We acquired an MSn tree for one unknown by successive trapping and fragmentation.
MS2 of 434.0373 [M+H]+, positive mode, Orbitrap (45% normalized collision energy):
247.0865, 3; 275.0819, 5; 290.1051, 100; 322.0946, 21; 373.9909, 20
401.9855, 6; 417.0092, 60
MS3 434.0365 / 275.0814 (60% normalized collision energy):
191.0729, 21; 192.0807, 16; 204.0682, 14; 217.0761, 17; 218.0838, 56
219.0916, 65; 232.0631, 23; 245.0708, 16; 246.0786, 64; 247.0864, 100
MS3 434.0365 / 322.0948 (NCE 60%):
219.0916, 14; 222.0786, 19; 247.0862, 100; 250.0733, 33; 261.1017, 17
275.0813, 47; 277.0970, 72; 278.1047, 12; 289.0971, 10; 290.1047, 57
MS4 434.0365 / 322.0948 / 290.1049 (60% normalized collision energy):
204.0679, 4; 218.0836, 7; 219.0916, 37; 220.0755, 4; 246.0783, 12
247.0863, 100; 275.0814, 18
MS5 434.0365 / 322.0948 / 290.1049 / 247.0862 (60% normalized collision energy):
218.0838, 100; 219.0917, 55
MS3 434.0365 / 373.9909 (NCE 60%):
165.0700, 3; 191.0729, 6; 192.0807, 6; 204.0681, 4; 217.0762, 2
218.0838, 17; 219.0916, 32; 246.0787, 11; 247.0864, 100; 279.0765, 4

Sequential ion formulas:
C18H17IN3O2+, minus CH6IN gives C17H11N2O2+
C18H17IN3O2+, minus C2H6NO gives C16H11IN2O+
{"formula": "C18H16IN3O2", "smiles": "COc1cccc(Nc2c(C(N)=O)cnc3c(C)cc(I)cc23)c1", "name": "6-iodo-4-(3-methoxyphenylamino)-8-methylquinoline-3-carboxamide"}
